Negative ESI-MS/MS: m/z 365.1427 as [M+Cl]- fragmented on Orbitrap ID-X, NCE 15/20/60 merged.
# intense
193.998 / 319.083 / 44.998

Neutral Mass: 330.1732
Formula: C22H22N2O
Rdbe: 13
